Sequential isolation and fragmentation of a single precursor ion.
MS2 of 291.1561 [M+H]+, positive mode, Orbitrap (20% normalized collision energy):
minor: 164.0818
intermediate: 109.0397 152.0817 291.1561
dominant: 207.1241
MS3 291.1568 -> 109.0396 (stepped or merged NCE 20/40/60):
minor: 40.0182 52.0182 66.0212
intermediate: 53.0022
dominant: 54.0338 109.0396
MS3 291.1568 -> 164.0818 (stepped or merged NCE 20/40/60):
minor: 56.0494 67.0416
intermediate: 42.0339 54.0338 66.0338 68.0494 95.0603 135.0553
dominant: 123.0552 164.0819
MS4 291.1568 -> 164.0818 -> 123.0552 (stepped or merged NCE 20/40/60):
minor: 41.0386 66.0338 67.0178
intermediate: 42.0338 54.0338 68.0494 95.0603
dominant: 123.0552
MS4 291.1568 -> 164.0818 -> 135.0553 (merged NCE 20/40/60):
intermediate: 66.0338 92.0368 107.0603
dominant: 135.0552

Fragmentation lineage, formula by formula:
C13H19N6O2+ -(C8H14N4O)-> C5H5N2O+
C13H19N6O2+ -(C5H9N3O)-> C8H10N3O+ -(C2H3N)-> C6H7N2O+
C13H19N6O2+ -(C5H9N3O)-> C8H10N3O+ -(CH3N)-> C7H7N2O+
Formula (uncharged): C13H18N6O2
Which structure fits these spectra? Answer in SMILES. Cc1nc(CN2CCN(C(=O)c3ccnn3C)CC2)no1
